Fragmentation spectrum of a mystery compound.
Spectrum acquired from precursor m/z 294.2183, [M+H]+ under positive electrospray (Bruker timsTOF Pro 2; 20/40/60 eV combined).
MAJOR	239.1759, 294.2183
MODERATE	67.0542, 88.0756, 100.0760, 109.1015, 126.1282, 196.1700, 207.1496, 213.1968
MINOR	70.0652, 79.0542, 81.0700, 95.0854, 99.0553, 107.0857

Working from [M+H]+: M = 294.2183 - 1.0073 = 293.2110 Da.
10 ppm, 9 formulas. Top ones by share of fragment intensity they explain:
C13H28FN3O3 -1.5 ppm, 32%
C16H27N3O2 +2.4 ppm, 99%
C9H24FN9O +7.6 ppm, 42%
Checked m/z 213.1968 again - fits C12H25N2O+ under C16H27N3O2, nothing fits under C9H24FN9O.
Looks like C16H27N3O2 is the answer: fragments fit, +2.4 ppm, RDBE 5.
Here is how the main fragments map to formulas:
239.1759 C13H23N2O2+, loss of C3H5N
213.1968 C12H25N2O+, loss of C4H3NO
196.1700 C12H22NO+, loss of C4H6N2O
100.0760 C5H10NO+, loss of C11H18N2O; methylene-morpholinium
88.0756 C4H10NO+, loss of C12H18N2O
Pretty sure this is C1COCCN1CC1(CNC(=O)NCC#C)CCCCC1 - formula checks out as C16H27N3O2.
